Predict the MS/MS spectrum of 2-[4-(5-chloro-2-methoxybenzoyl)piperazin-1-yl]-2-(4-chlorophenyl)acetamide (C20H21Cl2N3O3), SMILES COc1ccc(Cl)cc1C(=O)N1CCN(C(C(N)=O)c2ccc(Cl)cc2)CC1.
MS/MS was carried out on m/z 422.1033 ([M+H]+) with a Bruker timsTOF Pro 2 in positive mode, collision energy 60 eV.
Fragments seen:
77.039:0.11[C6H5+] 111.000:0.31[C6H4Cl+] 113.016:0.16[C6H6Cl+] 125.987:0.31 140.027:0.46[C7H7ClN+] 153.982:0.13 169.006:1.00[C8H6ClO2+]
